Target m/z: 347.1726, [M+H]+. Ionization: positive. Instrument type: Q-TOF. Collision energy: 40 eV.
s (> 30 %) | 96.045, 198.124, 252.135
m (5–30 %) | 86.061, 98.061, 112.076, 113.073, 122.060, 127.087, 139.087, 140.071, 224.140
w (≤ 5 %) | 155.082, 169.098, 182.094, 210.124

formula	C17H22N4O4
smiles	CC(Oc1cccnc1)C(=O)N1CCOC(c2nnc(C(C)C)o2)C1
